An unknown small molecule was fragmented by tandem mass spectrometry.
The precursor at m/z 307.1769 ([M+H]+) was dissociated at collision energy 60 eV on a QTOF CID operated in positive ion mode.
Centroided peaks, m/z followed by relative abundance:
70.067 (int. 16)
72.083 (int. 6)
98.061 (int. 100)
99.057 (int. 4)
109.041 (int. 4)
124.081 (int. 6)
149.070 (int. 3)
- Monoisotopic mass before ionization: 306.1692
- Looking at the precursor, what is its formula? C15H23N4O3+
- Annotate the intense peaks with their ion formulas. 109.041 C5H5N2O+, 99.057 C4H7N2O+, 98.061 C5H8NO+, 72.083 C4H10N+, 70.067 C4H8N+
- Can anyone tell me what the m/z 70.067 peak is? C4H8N+
- What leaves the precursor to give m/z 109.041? C10H18N2O2
- Proposed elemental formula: C15H22N4O3
- Rings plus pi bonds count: 7
- What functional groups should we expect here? amide, lactam
- SMILES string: CC(C)C(NC(=O)C1CCCC(=O)N1)c1nc(C2CC2)no1
- Compound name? (2R)-N-[1-(3-cyclopropyl-1,2,4-oxadiazol-5-yl)-2-methylpropyl]-6-oxopiperidine-2-carboxamide
